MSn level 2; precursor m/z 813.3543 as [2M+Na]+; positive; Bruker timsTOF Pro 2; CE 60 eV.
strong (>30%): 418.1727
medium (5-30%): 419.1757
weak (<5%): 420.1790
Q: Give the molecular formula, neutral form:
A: C20H24F3N3O2
